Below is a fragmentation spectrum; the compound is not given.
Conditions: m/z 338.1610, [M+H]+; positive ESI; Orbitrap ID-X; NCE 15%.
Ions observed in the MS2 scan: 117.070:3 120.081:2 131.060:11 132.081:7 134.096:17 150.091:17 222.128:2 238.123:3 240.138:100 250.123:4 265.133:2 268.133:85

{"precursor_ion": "C18H20N5O2+", "fragments": "268.133 C17H18NO2+, 240.138 C16H18NO+, 134.096 C9H12N+", "formula": "C18H19N5O2", "smiles": "O=C(NC(CO)Cc1ccccc1)C(c1ccccc1)n1cnnn1"}
